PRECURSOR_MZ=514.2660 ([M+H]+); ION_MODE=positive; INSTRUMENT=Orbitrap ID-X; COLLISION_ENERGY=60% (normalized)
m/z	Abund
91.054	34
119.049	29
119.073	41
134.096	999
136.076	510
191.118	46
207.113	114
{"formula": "C26H35N5O6", "smiles": "CC(NC(=O)C(N)Cc1ccc(O)cc1)C(=O)NCC(=O)N(C)C(Cc1ccccc1)C(=O)NCCO", "name": "DAMGO"}
